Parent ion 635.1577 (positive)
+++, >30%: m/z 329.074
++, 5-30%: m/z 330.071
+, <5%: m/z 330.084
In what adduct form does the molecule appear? [2M+Na]+
Based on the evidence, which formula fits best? C15H15FN2O2S
MS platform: Bruker timsTOF Pro 2
Collision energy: 40 eV
CCS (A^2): 237.1
